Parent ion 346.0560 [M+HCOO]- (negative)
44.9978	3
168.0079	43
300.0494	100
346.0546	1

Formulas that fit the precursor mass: C10H12ClN5O4 (+0.1 ppm), C11H15F4NS2 (-1.4 ppm), C7H13ClFN5O5 (-3.7 ppm); 21 CHNOPSFCl formulas within 5 ppm. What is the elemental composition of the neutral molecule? C10H12ClN5O4. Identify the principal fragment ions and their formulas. 300.0494 C10H11ClN5O4-; 168.0079 C5H3ClN5-. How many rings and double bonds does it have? 7. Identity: 2-Chloroadenosine. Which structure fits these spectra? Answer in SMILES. Nc1nc(Cl)nc2c1ncn2C1OC(CO)C(O)C1O. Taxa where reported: Ophiocordyceps sinensis. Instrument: Orbitrap ID-X. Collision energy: 15% (normalized).
